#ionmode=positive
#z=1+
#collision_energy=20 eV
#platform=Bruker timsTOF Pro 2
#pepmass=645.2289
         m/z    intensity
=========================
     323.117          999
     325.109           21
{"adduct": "[2M+H]+", "formula": "C14H18N4O3S"}
